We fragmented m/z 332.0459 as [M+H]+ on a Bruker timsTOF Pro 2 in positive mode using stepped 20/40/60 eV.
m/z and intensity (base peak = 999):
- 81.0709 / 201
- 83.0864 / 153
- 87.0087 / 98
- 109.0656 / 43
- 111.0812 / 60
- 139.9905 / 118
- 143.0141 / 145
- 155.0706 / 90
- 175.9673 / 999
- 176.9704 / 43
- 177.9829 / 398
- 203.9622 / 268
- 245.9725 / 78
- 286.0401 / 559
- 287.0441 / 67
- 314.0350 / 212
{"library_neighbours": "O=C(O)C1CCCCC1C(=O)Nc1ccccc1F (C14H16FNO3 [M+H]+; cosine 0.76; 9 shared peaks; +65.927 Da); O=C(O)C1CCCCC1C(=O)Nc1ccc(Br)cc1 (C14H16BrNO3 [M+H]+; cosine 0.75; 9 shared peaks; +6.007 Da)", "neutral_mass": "331.0378", "formula": "C14H15Cl2NO4", "groups": "carboxylic acid, amide, phenol, benzene ring, aryl chloride", "smiles": "O=C(O)C(C(=O)Nc1cc(Cl)c(O)c(Cl)c1)C1CCCC1"}
